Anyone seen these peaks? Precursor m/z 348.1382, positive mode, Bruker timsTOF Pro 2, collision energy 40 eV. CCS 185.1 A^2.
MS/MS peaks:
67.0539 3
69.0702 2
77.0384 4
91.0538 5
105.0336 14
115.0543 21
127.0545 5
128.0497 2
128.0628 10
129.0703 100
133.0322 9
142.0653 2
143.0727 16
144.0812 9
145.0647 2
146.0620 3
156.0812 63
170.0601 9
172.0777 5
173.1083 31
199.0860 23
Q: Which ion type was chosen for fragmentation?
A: [M+H]+
Q: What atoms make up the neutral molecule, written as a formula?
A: C17H21N3O3S
Q: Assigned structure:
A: C1(CNC(=O)N2CC(C#N)C(c3ccccc3)C2)CCCS1(=O)=O
